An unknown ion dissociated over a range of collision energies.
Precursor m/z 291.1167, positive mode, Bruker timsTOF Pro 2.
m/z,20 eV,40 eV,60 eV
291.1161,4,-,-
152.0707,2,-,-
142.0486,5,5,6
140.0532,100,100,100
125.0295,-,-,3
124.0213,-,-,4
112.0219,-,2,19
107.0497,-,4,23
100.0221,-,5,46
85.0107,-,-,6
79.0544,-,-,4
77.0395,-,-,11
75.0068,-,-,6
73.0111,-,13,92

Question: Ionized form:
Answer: [M+H]+
Question: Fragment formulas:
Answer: 140.0532 C7H10NS+; 107.0497 C7H7O+; 100.0221 C4H6NS+; 77.0395 C6H5+
Question: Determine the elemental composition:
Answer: C15H18N2O2S
Question: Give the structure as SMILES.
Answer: Cc1cnc(C(C)(C)NC(=O)Cc2cccc(O)c2)s1
